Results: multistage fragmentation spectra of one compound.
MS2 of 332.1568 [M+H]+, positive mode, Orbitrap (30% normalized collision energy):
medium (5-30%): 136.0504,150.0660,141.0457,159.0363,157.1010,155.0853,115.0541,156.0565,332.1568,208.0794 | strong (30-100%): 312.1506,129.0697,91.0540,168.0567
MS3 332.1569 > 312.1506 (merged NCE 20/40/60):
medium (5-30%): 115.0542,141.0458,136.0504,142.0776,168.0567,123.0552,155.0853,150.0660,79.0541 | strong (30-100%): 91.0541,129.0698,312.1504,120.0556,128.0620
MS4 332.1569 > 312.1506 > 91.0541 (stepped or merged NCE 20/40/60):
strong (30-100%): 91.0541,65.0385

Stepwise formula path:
C18H20F2N3O+ -(FH)-> C18H19FN3O+ -(C11H12FN3O)-> C7H7+
- Which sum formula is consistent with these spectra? C18H19F2N3O
- Annotation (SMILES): Cn1cc(C(=O)N2CC3(CC(c4ccccc4)C3)C2)c(C(F)F)n1
